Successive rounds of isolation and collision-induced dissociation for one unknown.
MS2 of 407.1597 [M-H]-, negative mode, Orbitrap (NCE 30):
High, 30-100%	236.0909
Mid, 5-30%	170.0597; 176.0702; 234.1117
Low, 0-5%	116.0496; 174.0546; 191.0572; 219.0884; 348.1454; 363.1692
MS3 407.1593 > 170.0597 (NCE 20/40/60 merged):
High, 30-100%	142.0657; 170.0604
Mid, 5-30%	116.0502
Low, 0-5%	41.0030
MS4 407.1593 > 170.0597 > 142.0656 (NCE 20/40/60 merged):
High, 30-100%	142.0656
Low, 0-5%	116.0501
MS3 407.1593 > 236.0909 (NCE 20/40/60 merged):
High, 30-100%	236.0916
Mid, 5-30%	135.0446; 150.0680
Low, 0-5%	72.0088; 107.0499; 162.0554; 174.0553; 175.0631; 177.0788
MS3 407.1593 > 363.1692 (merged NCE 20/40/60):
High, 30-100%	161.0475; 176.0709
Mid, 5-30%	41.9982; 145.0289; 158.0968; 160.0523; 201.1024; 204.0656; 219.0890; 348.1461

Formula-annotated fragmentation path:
C23H23N2O5- -(CO2)-> C22H23N2O3-
Question: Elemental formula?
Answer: C23H24N2O5
Question: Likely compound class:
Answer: Tryptamines and derivatives
Question: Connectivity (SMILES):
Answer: COc1cc2c(cc1OC)CN(C(=O)CCc1c[nH]c3ccccc13)C(C(=O)O)C2
